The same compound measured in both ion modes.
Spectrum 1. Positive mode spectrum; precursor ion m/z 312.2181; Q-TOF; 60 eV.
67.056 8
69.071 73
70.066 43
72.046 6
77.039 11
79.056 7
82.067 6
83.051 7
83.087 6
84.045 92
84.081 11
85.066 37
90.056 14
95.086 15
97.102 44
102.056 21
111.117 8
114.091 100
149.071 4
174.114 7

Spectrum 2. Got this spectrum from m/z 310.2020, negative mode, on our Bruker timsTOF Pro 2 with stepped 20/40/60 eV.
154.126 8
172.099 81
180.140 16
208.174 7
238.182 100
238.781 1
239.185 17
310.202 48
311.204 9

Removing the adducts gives 311.2108 from 312.2181 as [M+H]+; 311.2093 from 310.2020 as [M-H]-.
Write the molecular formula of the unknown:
C17H29NO4
Fragment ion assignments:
from the [M+H]+ precursor, 114.091 C6H12NO+, 97.102 C7H13+, 84.045 C4H6NO+, 70.066 C4H8N+, 69.071 C5H9+
What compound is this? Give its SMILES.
O=C(O)CCN(C(=O)CC1CCCCCC1)C1CCOCC1
